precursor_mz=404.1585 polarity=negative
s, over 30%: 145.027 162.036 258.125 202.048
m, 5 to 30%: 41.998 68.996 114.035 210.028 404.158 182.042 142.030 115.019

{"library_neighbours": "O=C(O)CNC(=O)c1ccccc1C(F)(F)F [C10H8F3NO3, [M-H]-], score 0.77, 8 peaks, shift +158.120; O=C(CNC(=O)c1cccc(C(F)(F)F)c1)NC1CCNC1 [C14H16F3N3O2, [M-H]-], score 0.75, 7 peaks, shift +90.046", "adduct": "[M-H]-", "neutral_mass": "405.1664", "formula": "C21H22F3N3O2", "fragments": "258.125 C14H16N3O2-, 162.036 C9H5FNO-, 145.027 C7H4F3-", "diagnostic_ions": "41.998 = cyanate", "groups": "amide, tertiary amine, benzene ring, pyrrolidine, trifluoromethyl", "smiles": "O=C(CNC(=O)c1cccc(C(F)(F)F)c1)NC1CCN(Cc2ccccc2)C1", "instrument": "Orbitrap ID-X, MSn scans merged into one pseudo-MS2", "collision_energy": "merged NCE 20/40/45/60"}
